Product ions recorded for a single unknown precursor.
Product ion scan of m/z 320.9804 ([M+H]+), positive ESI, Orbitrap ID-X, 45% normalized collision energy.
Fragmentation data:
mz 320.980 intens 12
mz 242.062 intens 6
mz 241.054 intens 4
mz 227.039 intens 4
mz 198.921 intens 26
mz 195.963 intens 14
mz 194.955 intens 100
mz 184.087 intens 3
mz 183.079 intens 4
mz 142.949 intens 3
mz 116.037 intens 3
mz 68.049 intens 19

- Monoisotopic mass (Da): 319.9731
- Precursor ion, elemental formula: C12H10BrN4S+
- Interpreted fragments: 242.062 C12H10N4S+, 241.054 C12H9N4S+, 227.039 C11H7N4S+
- What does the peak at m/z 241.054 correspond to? C12H9N4S+
- Characteristic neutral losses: Br (a bromine radical) to 242.062, BrH (hydrogen bromide) to 241.054
- what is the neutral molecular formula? C12H9BrN4S
- Note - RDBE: 10
- What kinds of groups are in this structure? benzene ring, aryl bromide
- Proposed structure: Brc1ccc(-c2nn3c(C4CC4)nnc3s2)cc1
